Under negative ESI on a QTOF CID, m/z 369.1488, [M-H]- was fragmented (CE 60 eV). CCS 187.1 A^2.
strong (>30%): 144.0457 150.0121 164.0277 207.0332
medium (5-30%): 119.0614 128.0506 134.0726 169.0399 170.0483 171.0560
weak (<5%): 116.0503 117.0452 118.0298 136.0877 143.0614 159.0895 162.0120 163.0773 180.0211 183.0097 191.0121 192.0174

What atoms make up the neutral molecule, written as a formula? C20H23ClN4O. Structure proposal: CC(C)n1cc2c(n1)C(NC(=O)Cc1c[nH]c3cccc(Cl)c13)CCC2. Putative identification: 2-(4-chloro-1H-indol-3-yl)-N-[2-(propan-2-yl)-4,5,6,7-tetrahydro-2H-indazol-7-yl]acetamide.
